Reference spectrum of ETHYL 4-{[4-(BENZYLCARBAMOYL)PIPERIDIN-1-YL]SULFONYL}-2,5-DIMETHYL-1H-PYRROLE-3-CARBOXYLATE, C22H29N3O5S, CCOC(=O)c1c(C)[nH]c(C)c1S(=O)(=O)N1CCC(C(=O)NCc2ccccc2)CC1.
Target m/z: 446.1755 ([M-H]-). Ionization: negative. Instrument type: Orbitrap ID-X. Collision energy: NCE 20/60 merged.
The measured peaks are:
m/z 94.0656; 5 "C6H8N-" | 121.0527; 6 "C7H7NO-" | 137.0476; 12 "C7H7NO2-" | 157.0196; 5 "C6H7NO2S-" | 181.0736; 100 | 217.1338; 12 "C13H17N2O-" | 267.0800; 6 "C12H15N2O3S-" | 446.1757; 86 "C22H28N3O5S-"
